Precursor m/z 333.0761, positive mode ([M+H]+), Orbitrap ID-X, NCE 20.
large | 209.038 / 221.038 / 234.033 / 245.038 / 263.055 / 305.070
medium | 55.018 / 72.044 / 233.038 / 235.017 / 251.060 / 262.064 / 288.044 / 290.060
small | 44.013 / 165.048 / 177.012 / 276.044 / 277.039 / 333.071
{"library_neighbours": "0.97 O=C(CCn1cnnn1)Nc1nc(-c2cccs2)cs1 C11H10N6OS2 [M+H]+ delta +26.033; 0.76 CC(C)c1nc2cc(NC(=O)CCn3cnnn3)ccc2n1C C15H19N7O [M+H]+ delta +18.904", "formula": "C13H12N6O3S", "smiles": "COC(=O)c1ccc2nc(NC(=O)CCn3cnnn3)sc2c1"}
